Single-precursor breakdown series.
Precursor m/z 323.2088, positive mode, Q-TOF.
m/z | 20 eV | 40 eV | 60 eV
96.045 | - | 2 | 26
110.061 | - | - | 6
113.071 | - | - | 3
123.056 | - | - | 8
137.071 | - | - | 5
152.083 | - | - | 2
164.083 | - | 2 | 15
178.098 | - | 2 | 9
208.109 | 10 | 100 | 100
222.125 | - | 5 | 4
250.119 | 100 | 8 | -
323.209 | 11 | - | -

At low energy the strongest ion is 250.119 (C12H16N3O3+), but at high energy 208.109 (C10H14N3O2+) outgrows it.
adduct	[M+H]+
formula	C16H26N4O3
smiles	C(CC(=O)NCC(C)C)c1c(C)nc(N2CCOCC2)[nH]c1=O
